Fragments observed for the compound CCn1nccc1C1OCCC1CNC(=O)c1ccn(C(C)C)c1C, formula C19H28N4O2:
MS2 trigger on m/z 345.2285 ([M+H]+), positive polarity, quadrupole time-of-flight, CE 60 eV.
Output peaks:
(80.0503 0.06)
(94.0657 0.03)
(108.0450 1.00)
(121.0766 0.10)
(137.1077 0.03)
(150.0918 0.22)
(167.1185 0.04)
